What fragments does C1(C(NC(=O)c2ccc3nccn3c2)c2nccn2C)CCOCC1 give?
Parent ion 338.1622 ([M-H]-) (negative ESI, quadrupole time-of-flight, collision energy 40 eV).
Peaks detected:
102.022	2 (C6H2N2-),
110.062	11 (C6H8NO-),
117.046	100 (C7H5N2-),
192.113	3 (C10H14N3O-),
236.090	3,
238.074	11 (C12H8N5O-),
238.090	3,
253.098	9
